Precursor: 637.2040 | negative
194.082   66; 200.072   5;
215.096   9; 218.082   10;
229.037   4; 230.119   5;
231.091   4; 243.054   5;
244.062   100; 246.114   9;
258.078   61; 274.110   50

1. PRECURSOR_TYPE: [2M-H]-
2. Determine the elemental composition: C16H17NO6
3. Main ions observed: 258.078 C14H12NO4-; 244.062 C13H10NO4-; 194.082 C10H12NO3-
4. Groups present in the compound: carboxylic acid; amide; methoxy; benzene ring; furan
5. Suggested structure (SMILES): COc1cc(C(=O)NCc2ccc(C(=O)O)o2)cc(OC)c1C
6. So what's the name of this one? 5-{[(3,5-dimethoxy-4-methylphenyl)formamido]methyl}furan-2-carboxylic acid
7. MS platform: Bruker timsTOF Pro 2
8. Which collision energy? 60 eV
9. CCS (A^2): 251.5
